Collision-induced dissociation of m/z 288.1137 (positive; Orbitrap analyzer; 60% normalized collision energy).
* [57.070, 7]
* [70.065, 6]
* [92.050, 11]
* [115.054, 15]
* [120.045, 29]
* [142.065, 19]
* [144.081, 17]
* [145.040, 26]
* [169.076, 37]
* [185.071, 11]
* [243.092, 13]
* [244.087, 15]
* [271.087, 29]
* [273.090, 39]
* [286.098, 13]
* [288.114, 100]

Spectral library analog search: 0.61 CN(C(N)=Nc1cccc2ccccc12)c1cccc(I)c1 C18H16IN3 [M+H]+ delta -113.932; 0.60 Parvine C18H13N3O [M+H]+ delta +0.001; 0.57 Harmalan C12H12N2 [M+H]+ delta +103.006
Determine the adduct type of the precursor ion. [M+H]+
Candidate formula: C18H13N3O
Write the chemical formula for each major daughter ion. 273.090 C17H11N3O+; 271.087 C18H11N2O+; 145.040 C8H5N2O+; 144.081 C10H10N+; 142.065 C10H8N+
Which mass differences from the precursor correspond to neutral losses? H3N (ammonia) to 271.087
Compound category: Organoheterocyclic compounds > Indoles and derivatives > Pyridoindoles
Structure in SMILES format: O=c1c2ccccc2nc2n1CCc1c-2[nH]c2ccccc12
Structure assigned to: Rutaecarpine
It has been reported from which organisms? Tetradium ruticarpum, Zanthoxylum integrifoliolum, Zanthoxylum rhetsum, among others
